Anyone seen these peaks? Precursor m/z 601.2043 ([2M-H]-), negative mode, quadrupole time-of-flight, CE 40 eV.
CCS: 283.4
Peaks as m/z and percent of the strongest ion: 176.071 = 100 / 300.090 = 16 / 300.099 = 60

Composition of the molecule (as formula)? C15H15N3O4
Please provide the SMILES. O=C(O)Cn1ccc(NC(=O)C2COc3ccccc3C2)n1
